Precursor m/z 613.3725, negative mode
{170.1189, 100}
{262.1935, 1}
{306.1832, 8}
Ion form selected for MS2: [2M-H]-
What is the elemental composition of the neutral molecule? C16H25N3O3
Propose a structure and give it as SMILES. Cc1n[nH]c(C)c1CC(=O)NC(CC1CCCCC1)C(=O)O
MS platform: Bruker timsTOF Pro 2
Energy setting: 60 eV
CCS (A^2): 247.4
